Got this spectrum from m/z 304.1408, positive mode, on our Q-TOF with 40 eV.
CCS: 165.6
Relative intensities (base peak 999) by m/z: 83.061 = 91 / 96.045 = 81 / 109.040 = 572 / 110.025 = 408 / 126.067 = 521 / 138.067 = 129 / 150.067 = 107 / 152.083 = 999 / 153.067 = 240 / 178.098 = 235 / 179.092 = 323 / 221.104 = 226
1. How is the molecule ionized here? [M+H]+
2. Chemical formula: C14H17N5O3
3. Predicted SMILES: COc1ccnc(N2CCN(C(=O)c3cc(C)on3)CC2)n1
4. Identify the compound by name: 4-methoxy-2-[4-(5-methyl-1,2-oxazole-3-carbonyl)piperazin-1-yl]pyrimidine
